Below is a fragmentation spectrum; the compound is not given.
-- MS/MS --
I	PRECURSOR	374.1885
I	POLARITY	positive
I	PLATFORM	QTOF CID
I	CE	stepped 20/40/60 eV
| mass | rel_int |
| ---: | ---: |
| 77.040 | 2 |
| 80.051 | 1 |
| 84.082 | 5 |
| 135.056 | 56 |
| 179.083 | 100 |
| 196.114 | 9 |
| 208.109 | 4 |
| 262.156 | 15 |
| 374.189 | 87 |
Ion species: [M+H]+. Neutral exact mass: 373.1802. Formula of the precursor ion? C20H25FN3O3+. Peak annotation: 196.114 C11H15FNO+; 84.082 C5H10N+. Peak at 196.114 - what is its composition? C11H15FNO+. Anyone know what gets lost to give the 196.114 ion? C9H10N2O2. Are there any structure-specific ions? 84.082 = tetrahydropyridinium (piperidine type). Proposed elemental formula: C20H24FN3O3. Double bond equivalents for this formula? 10. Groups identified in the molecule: amide; benzene ring; piperidine; pyrazole; aryl fluoride. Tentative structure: CC1Cc2c(C(=O)N3CCC(Oc4ccccc4F)CC3)n[nH]c2C(C)O1. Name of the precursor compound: rac-1-[(5R,7S)-5,7-dimethyl-1H,4H,5H,7H-pyrano[3,4-c]pyrazole-3-carbonyl]-4-(2-fluorophenoxy)piperidine.
